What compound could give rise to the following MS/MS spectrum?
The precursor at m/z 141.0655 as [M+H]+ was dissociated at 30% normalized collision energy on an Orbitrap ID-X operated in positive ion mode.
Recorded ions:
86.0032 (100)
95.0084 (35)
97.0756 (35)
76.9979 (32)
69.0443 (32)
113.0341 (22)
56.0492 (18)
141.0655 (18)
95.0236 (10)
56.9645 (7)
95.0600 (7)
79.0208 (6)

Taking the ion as [M+H]+, the neutral mass is 141.0655 - 1.0073 = 140.0582 Da.
One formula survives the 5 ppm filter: C6H8N2O2, -2.5 ppm off, RDBE 4.
Major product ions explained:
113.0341 C4H5N2O2+, loss of ethylene (C2H4)
97.0756 C5H9N2+, loss of carbon dioxide (CO2)
95.0600 C5H7N2+, loss of formic acid (or H2O + CO) (CH2O2)
95.0236 C4H3N2O+, loss of C2H6O
69.0443 C3H5N2+, loss of C3H4O2
Rough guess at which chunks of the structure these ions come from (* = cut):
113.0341 *n1cc(C(=O)O)cn1
97.0756 *c1cnn(CC)c1
95.0600 *c1cnn(CC)c1
95.0236 *C(=O)c1cnn(*)c1
Assigned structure CCn1cc(C(=O)O)cn1; molecular formula C6H8N2O2.
